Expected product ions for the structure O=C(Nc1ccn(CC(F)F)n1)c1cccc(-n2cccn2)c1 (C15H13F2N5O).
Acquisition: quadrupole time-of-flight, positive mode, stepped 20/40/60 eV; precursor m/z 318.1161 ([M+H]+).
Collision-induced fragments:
mz:89.039 ab:11 C7H5+ / mz:90.034 ab:2 C6H4N+ / mz:115.055 ab:4 / mz:116.050 ab:38 / mz:117.047 ab:14 / mz:142.053 ab:15 / mz:143.061 ab:52 C9H7N2+ / mz:145.075 ab:3 C9H9N2+ / mz:171.056 ab:30 C10H7N2O+ / mz:233.076 ab:5 / mz:273.095 ab:3 / mz:280.100 ab:2 / mz:300.106 ab:100 C15H12F2N5+ / mz:318.117 ab:84 C15H14F2N5O+
Ion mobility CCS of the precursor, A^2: 175.3
